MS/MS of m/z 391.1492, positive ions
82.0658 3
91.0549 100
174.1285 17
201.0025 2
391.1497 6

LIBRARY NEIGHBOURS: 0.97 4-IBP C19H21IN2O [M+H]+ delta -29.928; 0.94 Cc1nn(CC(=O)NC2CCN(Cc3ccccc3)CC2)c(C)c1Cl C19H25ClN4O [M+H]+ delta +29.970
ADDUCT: [M+H]+
FORMULA: C20H23FN2O3S
RDBE: 10
SMILES: N1(Cc2ccccc2)CCC(NC(=O)c2cc(S(C)(=O)=O)ccc2F)CC1
INSTRUMENT: Bruker timsTOF Pro 2
COLLISION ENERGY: 40 eV
CCS: 194.0
